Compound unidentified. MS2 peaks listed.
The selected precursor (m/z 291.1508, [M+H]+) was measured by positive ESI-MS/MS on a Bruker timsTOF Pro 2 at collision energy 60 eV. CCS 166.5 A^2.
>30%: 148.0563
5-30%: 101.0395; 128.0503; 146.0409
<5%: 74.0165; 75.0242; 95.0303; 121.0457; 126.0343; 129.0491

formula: C16H19FN2O2
smiles: COCC1CCC1NC(=O)Cc1c[nH]c2cc(F)ccc12
